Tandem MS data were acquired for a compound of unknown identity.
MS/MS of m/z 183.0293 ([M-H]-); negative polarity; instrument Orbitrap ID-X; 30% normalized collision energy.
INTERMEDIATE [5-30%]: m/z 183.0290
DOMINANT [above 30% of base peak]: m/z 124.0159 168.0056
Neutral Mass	184.0372
Precursor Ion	C8H7O5-
Formula	C8H8O5
Rdbe	5
Groups	carboxylic acid, phenol, methoxy, benzene ring
Smiles	COc1ccc(C(=O)O)c(O)c1O
Name	2,3-Dihydroxy-4-methoxybenzoic acid
